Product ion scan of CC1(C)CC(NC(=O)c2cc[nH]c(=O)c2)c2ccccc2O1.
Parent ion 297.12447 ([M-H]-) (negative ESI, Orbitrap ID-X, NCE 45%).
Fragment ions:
41.99824 6.5 "CNO-", 93.03445 6.6 "C6H5O-", 94.02970 7.3 "C5H4NO-", 118.02984 2.2 "C7H4NO-", 137.03557 2.9 "C6H5N2O2-", 147.01999 100.0 "C7H3N2O2-", 198.05612 6.1, 241.06220 2.2 "C13H9N2O3-"
